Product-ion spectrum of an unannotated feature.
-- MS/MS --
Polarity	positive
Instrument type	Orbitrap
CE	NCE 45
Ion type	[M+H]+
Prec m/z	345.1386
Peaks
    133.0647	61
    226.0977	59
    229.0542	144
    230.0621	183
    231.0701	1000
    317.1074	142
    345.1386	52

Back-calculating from [M+H]+, 345.1386 - 1.0073 yields a neutral mass of 344.1313 Da.
For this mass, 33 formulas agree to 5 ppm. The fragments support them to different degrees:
C18H26Cl2O2 +1.0 ppm, 96%
C17H26ClO3P +1.5 ppm, 96%
C17H20N4O2S +1.8 ppm, 100%
C9H24N6O4S2 +3.7 ppm, 96%
The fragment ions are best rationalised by C17H20N4O2S (delta +1.8 ppm, RDBE 10).
Formulas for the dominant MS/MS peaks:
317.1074 C15H17N4O2S+, loss of ethylene (C2H4)
231.0701 C11H11N4S+, loss of C6H10O2
229.0542 C11H9N4S+, loss of C6H12O2
Which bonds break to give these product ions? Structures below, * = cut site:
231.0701 *Sc1nnc(-c2c[nH]c3ccccc23)n1C
229.0542 *Sc1nnc(-c2c[nH]c3ccccc23)n1C
The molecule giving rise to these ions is CCOC(=O)C(CC)Sc1nnc(-c2c[nH]c3ccccc23)n1C (C17H20N4O2S).
